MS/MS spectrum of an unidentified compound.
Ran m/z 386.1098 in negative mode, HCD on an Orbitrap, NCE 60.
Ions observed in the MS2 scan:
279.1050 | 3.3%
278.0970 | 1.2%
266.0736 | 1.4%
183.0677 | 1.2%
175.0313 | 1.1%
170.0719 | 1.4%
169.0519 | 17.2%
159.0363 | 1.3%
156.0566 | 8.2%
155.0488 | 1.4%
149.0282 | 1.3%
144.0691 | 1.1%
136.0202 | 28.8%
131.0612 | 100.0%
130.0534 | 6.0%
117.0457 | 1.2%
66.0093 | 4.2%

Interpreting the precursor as [M-H]- gives M = 386.1098 + 1.0073, i.e. 387.1171 Da.
64 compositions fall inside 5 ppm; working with C18H18FN5O2S (+1.4 ppm; RDBE 12).
Interpretation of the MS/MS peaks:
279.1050 C16H12FN4-, loss of C2H5NO2S
169.0519 C9H5N4-, loss of C9H12FNO2S
156.0566 C9H6N3-, loss of C9H11FN2O2S
Fragment-to-structure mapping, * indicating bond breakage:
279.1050 *Cc1cccc(Nc2ncnc(-c3ccc(F)cc3*)n2)c1
169.0519 *c1cccc(Nc2ncnc(*)n2)c1
Output: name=Atuveciclib; formula=C18H18FN5O2S; smiles=COc1cc(F)ccc1-c1ncnc(Nc2cccc(CS(C)(=N)=O)c2)n1
